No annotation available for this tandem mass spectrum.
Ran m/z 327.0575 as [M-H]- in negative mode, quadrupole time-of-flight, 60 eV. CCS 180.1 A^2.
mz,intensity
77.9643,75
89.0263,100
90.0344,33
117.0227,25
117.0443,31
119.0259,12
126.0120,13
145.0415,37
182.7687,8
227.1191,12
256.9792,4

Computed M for [M-H]-: 327.0575 + 1.0073 = 328.0648
Got 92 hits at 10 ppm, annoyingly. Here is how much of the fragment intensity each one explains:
C14H17ClN2O3S -0.2 ppm, 98%
C13H17N2O4PS +0.3 ppm, 94%
C9H14F2N4O5S -1.6 ppm, 94%
C8H18ClN6O2PS +2.9 ppm, 98%
Equal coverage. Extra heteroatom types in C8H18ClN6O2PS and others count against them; C14H17ClN2O3S stands (-0.2 ppm, RDBE 7).
Formulas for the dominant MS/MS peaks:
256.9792 C9H6ClN2O3S-, loss of C5H10
126.0120 C6H5ClN-, loss of C8H11NO3S
90.0344 C6H4N-, loss of C8H12ClNO3S
77.9643 NO2S-, loss of C14H16ClNO
Putative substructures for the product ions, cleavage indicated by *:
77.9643 *S(N)(=O)=O
The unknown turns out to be 4-[(1R,6R)-7-azabicyclo[4.2.0]octane-7-carbonyl]-3-chlorobenzene-1-sulfonamide; its formula is C14H17ClN2O3S and its SMILES is NS(=O)(=O)c1ccc(C(=O)N2CC3CCCCC32)c(Cl)c1.
Some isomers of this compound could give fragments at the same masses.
